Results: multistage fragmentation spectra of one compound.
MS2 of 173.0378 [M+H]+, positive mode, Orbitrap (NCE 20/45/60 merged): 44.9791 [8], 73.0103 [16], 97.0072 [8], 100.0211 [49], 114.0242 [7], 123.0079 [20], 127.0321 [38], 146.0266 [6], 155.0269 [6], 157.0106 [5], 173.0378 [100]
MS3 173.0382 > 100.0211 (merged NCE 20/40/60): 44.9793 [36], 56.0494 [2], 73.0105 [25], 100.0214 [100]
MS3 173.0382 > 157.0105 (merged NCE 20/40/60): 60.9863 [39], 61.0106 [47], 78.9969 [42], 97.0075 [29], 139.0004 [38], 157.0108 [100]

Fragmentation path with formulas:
C6H9N2O2S+ -(C2H3NO2)-> C4H6NS+
MolecularFormula: C6H8N2O2S. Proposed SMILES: n1c(C)csc1NCC(=O)O. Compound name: 2-[(4-methyl-1,3-thiazol-2-yl)amino]acetic acid.
